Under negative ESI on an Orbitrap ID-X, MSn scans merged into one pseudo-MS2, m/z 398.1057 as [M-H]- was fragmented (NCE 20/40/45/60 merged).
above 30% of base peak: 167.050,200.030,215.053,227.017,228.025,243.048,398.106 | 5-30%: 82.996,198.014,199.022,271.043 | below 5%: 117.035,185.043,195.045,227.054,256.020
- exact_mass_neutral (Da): 399.1140
- Molecular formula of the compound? C21H21NO5S
- The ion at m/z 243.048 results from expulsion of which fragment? C7H9NO3
- Predicted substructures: lactam, ketone, methoxy, benzene ring, thiophene
- Which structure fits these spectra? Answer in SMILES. COc1cccc(C2C(C(=O)c3cccs3)=C(O)C(=O)N2CC2CCCO2)c1
